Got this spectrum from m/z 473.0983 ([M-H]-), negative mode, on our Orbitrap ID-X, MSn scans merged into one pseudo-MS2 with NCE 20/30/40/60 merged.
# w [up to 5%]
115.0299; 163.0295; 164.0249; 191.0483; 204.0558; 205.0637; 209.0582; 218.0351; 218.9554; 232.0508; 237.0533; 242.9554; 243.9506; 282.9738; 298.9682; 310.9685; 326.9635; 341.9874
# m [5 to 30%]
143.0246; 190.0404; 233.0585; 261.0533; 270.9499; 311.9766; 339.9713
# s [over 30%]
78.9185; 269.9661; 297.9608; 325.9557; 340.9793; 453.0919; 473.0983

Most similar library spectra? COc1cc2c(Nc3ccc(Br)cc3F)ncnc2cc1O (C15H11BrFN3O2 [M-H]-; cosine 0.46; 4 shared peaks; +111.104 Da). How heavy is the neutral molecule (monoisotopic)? 474.1067. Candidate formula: C22H24BrFN4O2. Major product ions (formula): 453.0919 C22H22BrN4O2-; 340.9793 C15H8BrN3O2-; 339.9713 C15H7BrN3O2-; 326.9635 C14H6BrN3O2-; 325.9557 C14H5BrN3O2-; 311.9766 C14H7BrN3O-; 143.0246 C8H3N2O-; 78.9185 Br-. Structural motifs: methoxy, tertiary amine, aniline nitrogen, benzene ring, piperidine, pyrimidine, aryl fluoride. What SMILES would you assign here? COc1cc2c(Nc3ccc(Br)cc3F)ncnc2cc1OCC1CCN(C)CC1. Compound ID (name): Vandetanib.
